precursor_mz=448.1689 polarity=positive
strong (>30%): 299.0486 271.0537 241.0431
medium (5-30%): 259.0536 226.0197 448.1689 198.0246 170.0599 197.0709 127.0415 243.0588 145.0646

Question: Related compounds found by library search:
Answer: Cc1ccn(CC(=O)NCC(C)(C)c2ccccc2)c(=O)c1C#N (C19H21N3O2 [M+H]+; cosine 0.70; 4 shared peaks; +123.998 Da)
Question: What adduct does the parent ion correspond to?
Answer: [M+H]+
Question: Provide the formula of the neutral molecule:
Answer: C25H25N3O3S
Question: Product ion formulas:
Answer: 299.0486 C15H11N2O3S+, 271.0537 C14H11N2O2S+, 259.0536 C13H11N2O2S+, 243.0588 C13H11N2OS+, 241.0431 C13H9N2OS+, 226.0197 C12H6N2OS+, 198.0246 C11H6N2S+, 145.0646 C10H9O+
Question: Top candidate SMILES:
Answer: CCc1cccc(CC)c1NC(=O)Cn1cnc2scc(-c3ccc(OC)cc3)c2c1=O
Question: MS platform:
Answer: Orbitrap ID-X, MSn scans merged into one pseudo-MS2
Question: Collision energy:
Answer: merged NCE 20/40/45/60
